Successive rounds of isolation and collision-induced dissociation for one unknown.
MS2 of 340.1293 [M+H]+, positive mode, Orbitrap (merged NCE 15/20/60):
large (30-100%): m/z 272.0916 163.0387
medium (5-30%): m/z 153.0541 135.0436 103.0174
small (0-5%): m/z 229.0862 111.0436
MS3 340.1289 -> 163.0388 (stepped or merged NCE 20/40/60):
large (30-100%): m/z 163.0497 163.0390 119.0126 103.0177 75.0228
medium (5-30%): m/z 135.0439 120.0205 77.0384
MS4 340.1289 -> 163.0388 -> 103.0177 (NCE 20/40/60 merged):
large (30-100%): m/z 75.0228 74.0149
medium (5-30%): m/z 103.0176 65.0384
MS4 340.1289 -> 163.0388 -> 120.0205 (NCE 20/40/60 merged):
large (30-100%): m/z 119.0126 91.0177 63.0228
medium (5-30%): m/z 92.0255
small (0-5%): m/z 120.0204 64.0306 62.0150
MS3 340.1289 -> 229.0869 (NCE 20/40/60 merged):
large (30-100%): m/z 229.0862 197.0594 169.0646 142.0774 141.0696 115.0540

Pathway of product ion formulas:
C18H18N3O4+ -(C9H11N3O)-> C9H7O3+ -(C2H4O2)-> C7H3O+
C18H18N3O4+ -(C9H11N3O)-> C9H7O3+ -(C2H3O)-> C7H4O2+
Q: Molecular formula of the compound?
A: C18H17N3O4
Q: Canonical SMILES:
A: COC(=O)c1ccc(C(=O)NCC(c2ccco2)n2cccn2)cc1
